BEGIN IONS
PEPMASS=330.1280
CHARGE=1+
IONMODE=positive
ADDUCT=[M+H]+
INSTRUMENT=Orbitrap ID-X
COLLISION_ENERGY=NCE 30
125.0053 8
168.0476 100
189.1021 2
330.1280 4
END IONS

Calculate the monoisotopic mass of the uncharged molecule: 329.1198
Q: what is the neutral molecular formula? C17H19N3O2S
Candidate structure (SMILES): Cc1csc(C(=O)NCCn2nc(C)c(-c3ccco3)c2C)c1
